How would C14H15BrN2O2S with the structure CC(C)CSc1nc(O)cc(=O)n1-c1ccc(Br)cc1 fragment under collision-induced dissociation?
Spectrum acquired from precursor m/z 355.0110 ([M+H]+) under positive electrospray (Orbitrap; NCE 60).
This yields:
57.070 / 30 C4H9+, 59.990 / 16, 68.997 / 61, 86.023 / 56, 93.057 / 40, 135.013 / 30, 161.047 / 18, 171.975 / 100, 196.970 / 25, 213.932 / 98, 230.958 / 27, 239.965 / 44
